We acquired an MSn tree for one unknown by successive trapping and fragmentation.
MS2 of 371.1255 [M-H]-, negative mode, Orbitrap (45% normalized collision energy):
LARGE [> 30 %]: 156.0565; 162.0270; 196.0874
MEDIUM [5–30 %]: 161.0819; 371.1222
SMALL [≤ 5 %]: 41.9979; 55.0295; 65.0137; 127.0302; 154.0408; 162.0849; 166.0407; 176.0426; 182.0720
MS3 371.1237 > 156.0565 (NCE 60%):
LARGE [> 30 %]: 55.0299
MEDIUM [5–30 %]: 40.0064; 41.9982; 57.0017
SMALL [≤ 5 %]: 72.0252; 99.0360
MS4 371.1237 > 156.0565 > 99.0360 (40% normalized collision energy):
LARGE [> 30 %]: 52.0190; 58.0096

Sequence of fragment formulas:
C15H15F4N6O- -(C6H9F4N3O)-> C9H6N3-
{"formula": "C15H16F4N6O", "smiles": "Cc1nc(N(C)CC2CN(c3cc(C(F)(F)F)ncn3)C2)[nH]c(=O)c1F"}
